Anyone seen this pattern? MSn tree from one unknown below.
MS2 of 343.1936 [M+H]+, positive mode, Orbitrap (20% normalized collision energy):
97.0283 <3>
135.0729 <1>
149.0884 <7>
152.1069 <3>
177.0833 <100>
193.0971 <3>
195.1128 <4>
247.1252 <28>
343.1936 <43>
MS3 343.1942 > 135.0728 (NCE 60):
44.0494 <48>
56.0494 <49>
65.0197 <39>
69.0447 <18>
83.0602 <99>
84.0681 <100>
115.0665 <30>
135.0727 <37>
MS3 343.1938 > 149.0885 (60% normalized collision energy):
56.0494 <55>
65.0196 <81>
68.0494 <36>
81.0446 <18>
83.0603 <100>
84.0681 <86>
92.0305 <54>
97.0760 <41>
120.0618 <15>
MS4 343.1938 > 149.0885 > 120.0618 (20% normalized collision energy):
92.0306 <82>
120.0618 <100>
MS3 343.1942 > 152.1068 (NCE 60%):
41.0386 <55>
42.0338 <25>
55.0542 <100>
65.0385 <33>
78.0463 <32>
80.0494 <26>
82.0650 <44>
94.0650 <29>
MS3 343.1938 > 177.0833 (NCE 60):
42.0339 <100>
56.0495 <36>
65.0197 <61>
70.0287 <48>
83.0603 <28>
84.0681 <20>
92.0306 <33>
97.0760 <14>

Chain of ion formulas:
C16H25F2N4O2+ -(C11H16N2O2)-> C5H9F2N2+
C16H25F2N4O2+ -(C10H14N2O2)-> C6H11F2N2+ -(CH3N)-> C5H8F2N+
C16H25F2N4O2+ -(C7H11F2N3O)-> C9H14NO+
C16H25F2N4O2+ -(C9H14N2O)-> C7H11F2N2O+
Molecular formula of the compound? C16H24F2N4O2
2D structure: C1CN(CC(F)F)CCN1C(=O)C1CCOC1c1ccnn1CC
